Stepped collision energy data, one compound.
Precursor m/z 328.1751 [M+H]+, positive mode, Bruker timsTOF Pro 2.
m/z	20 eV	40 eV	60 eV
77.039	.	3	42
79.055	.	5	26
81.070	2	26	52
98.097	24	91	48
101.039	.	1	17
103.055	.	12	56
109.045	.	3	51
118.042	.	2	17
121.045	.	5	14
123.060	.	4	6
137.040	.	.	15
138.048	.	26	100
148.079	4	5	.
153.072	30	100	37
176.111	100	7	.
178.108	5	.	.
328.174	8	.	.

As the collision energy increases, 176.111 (C8H18NOS+) gives way to 138.048 (C8H7FO+) as the dominant ion.
1. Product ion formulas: 176.111 C8H18NOS+; 153.072 C9H10FO+; 138.048 C8H7FO+; 137.040 C8H6FO+; 121.045 C8H6F+; 118.042 C8H6O+; 109.045 C7H6F+; 103.055 C8H7+
2. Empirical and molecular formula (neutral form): C17H26FNO2S
3. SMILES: CCS(=O)C1CCCCC1NC(C)c1ccc(F)c(OC)c1
